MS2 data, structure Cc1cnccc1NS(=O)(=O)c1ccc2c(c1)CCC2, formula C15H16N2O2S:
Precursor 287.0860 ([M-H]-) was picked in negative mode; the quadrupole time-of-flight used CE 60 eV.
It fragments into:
S (>30%): 107.062 106.054 63.963. M (5-30%): 91.031 131.050 133.066 117.071 130.043.
Collision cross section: 169.8
